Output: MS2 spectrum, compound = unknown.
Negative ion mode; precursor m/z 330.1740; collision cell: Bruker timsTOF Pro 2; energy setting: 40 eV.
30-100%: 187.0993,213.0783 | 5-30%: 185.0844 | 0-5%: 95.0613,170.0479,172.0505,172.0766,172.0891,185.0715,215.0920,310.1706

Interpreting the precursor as [M-H]- gives M = 330.1740 + 1.0073, i.e. 331.1813 Da.
For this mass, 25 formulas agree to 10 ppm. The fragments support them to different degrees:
C17H22FN5O +1.3 ppm, 100%
C9H26FN7O3S +3.3 ppm, 91%
C19H25NO4 +8.8 ppm, 92%
A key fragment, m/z 95.0613, matches C5H7N2- derived from C17H22FN5O and has no counterpart in C19H25NO4.
Fragment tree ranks C17H22FN5O first (+1.3 ppm, RDBE 9).
Reading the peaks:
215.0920 C11H11N4O-, loss of C6H10FN
213.0783 C11H9N4O-, loss of C6H12FN
187.0993 C10H11N4-, loss of C7H10FNO
172.0505 C9H6N3O-, loss of C8H15FN2
95.0613 C5H7N2-, loss of C12H14FN3O
Structural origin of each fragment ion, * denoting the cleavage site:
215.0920 *C(=O)Nc1ccc(-n2nc(C)cc2C)nc1
213.0783 *C(=O)Nc1ccc(-n2nc(C)cc2C)nc1
187.0993 *Nc1ccc(-n2nc(C)cc2C)nc1
95.0613 *n1nc(C)cc1C
Everything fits Cc1cc(C)n(-c2ccc(NC(=O)N3CCCC(C)(F)C3)cn2)n1, a C17H22FN5O molecule.
